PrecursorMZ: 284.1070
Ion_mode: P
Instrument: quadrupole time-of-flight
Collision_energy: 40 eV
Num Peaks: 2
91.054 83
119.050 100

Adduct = [M+H]+
Neutral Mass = 283.0991
Formula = C12H17N3O3S
Precursor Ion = C12H18N3O3S+
Smiles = Cc1cccc(C(=O)N2CCN(S(N)(=O)=O)CC2)c1
